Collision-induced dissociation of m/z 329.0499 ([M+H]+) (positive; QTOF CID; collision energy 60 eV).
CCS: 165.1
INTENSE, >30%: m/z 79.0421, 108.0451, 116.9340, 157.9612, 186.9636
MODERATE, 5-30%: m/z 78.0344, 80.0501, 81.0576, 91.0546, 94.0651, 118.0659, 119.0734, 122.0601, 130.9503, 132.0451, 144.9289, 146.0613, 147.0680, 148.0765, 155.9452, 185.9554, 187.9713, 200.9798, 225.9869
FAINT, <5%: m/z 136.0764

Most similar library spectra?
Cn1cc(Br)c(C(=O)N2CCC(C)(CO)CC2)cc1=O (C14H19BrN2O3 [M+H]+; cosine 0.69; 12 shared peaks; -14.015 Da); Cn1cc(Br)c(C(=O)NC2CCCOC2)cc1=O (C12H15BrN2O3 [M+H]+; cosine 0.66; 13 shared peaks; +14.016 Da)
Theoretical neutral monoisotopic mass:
328.0423
Empirical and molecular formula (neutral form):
C13H17BrN2O3
Which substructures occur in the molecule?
amide; alcohol; pyridine; aryl bromide
Q: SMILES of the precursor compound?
c1c(Br)c(C(=O)N(CC(C)O)C2CC2)cc(=O)n1C
What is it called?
5-bromo-N-cyclopropyl-N-(2-hydroxypropyl)-1-methyl-2-oxo-1,2-dihydropyridine-4-carboxamide
